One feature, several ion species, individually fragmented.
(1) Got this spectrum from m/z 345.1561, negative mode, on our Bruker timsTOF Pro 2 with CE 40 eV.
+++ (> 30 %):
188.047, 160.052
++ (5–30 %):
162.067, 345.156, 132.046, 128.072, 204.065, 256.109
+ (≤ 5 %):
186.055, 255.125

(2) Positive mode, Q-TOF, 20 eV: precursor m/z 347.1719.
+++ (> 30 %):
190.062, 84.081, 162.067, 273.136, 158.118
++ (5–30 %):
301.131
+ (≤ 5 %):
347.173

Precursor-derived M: 346.1634 from 345.1561 as [M-H]-; 346.1646 from 347.1719 as [M+H]+.
Elemental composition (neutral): C17H22N4O4
Annotate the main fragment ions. from the [M-H]- precursor, 188.047 C9H6N3O2-, 162.067 C8H8N3O-, 160.052 C8H6N3O-, 132.046 C8H6NO-, 128.072 C6H10NO2-
Tentative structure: CCOC(=O)C1(NC(=O)Cc2c(C)[nH]c3ccnn3c2=O)CCCC1
